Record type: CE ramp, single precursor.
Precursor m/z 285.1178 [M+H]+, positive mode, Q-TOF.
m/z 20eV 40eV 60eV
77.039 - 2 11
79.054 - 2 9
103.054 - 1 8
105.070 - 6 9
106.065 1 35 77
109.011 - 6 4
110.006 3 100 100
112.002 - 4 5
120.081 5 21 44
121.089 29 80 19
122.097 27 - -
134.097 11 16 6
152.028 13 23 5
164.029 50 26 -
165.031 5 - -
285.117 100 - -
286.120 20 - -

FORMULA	C15H16N4S
SMILES	Cc1ccc(C)c(NCc2nc(-c3cccs3)n[nH]2)c1
NAME	2,5-dimethyl-N-{[3-(thiophen-2-yl)-1H-1,2,4-triazol-5-yl]methyl}aniline
